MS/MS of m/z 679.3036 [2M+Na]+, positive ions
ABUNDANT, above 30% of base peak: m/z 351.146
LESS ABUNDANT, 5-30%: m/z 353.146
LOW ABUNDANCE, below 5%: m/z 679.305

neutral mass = 328.1569
formula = C14H24N4O3S
instrument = Bruker timsTOF Pro 2
collision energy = 20 eV
ccs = 251.5
